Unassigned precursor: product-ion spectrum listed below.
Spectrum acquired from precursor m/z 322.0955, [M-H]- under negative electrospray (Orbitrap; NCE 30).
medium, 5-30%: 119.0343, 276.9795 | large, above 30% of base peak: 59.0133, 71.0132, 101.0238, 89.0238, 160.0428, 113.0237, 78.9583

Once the [M-H]- adduct is accounted for, M = 322.0955 + 1.0073 = 323.1028 Da.
Formula: C12H21NO7S, -3.4 ppm, RDBE 3 (one of 28 candidates at 5 ppm).
Going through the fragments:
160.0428 C6H10NO2S-, loss of an anhydrohexose (C6H10O5)
119.0343 C4H7O4-, loss of C8H13NO3S
113.0237 C5H5O3-, loss of C7H15NO4S; hexuronic-acid or hexose ring fragment
101.0238 C4H5O3-, loss of C8H15NO4S
89.0238 C3H5O3-, loss of C9H15NO4S
71.0132 C3H3O2-, loss of C9H17NO5S
59.0133 C2H3O2-, loss of C10H17NO5S; acetate or sugar cross-ring ion
Assign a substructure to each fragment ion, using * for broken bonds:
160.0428 *OCCNC(=O)C=CSC
119.0343 *OC(CO)C(O)C(*)O
101.0238 *C(O)C(O)C(*)CO
71.0132 *C(O)C(*)CO
Name: Entadamide-a-beta-d-glucopyranoside; Formula: C12H21NO7S; SMILES: CSC=CC(=O)NCCOC1OC(CO)C(O)C(O)C1O
